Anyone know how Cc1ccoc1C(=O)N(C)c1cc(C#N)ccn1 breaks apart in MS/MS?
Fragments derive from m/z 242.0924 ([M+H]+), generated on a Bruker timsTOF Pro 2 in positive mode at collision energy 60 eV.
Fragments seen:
m/z,intensità,assegnazione
75.0105,86,C5HN+
76.0188,646,C5H2N+
79.0417,26,C5H5N+
81.0336,169,C5H5O+
95.0507,20,
103.0295,554,C6H3N2+
106.0289,57,C6H4NO+
107.0369,114,C6H5NO+
109.0288,1000,C6H5O2+
122.0609,35,C7H8NO+
